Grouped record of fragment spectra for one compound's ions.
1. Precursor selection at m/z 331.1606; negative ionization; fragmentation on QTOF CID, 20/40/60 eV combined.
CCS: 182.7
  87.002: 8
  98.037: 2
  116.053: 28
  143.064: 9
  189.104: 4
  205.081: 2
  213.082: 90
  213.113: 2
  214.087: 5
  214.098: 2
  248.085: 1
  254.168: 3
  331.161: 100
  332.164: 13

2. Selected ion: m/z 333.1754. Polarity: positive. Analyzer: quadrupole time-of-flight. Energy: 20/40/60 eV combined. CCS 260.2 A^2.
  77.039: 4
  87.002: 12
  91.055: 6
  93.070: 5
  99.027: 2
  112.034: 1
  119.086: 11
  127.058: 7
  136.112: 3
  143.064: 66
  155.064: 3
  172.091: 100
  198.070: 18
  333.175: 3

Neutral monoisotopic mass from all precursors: 332.1679 from 331.1606 as [M-H]-, 332.1681 from 333.1754 as [M+H]+.
formula: C17H24N4OS
fragments: from the [M+H]+ precursor, 198.070 C8H12N3OS+; 172.091 C7H14N3S+; 143.064 C6H11N2S+; 119.086 C9H11+; 87.002 C2H3N2S+
smiles: Cc1ccccc1CCNC(=O)NCc1nnc(C(C)(C)C)s1
